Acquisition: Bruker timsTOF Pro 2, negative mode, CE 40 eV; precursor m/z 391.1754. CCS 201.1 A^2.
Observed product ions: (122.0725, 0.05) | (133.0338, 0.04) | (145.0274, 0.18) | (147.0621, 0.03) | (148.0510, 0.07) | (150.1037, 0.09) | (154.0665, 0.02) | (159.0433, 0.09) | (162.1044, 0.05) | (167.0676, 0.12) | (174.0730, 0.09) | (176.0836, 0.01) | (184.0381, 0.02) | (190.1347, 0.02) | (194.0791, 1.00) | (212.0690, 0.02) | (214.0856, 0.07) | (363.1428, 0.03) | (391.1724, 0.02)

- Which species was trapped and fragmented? [M-H]-
- Fragment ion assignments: 194.0791 C11H10F2N-, 174.0730 C11H9FN-, 159.0433 C8H6F3-, 150.1037 C8H12N3-, 145.0274 C7H4F3-
- Formula: C20H23F3N4O
- Anyone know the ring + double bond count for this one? 10
- Enter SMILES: Cn1nc(C2CCC2)cc1NC(=O)N(Cc1ccc(C(F)(F)F)cc1)C1CC1
